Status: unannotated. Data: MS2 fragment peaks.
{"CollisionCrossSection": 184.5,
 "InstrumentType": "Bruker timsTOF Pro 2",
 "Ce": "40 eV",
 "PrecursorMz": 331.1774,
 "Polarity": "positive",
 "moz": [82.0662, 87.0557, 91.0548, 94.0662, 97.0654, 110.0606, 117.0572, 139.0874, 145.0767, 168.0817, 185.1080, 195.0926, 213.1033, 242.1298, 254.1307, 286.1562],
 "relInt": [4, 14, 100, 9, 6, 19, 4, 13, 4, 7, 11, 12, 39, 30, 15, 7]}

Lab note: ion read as [M+H]+, so M = 331.1774 - 1.0073 = 330.1701 Da.
Even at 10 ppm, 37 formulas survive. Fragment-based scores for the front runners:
C17H22N4O3 +2.8 ppm, 94%
C11H23N8O2P +6.0 ppm, 93%
C10H19FN10O2 +7.5 ppm, 87%
C12H20F2N8O -8.1 ppm, 84%
C22H22N2O -9.4 ppm, 76%
Tie-break: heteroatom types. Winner C17H22N4O3 (+2.8 ppm, RDBE 9); runner-up C11H23N8O2P needs more element kinds.
Here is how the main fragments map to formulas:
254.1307 C15H16N3O+, loss of C2H7NO2
242.1298 C14H16N3O+, loss of C3H7NO2
213.1033 C13H13N2O+, loss of C4H10N2O2
195.0926 C13H11N2+, loss of C4H12N2O3
185.1080 C12H13N2+, loss of C5H10N2O3
139.0874 C7H11N2O+, loss of C10H12N2O2
110.0606 C6H8NO+, loss of C11H15N3O2
91.0548 C7H7+, loss of C10H16N4O3; benzyl/tropylium
87.0557 C3H7N2O+, loss of C14H16N2O2
Likely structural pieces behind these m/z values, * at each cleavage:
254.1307 *CN1CCC(*)(c2nc(Cc3ccccc3)no2)CC1
242.1298 *N1CCC(*)(c2nc(Cc3ccccc3)no2)CC1
139.0874 *C1(*)CCN(CC(N)=O)CC1
110.0606 *N1CCC(*)(OC)CC1
Compound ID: 2-[4-(3-benzyl-1,2,4-oxadiazol-5-yl)-4-methoxypiperidin-1-yl]acetamide; molecular formula C17H22N4O3; SMILES COC1(c2nc(Cc3ccccc3)no2)CCN(CC(N)=O)CC1
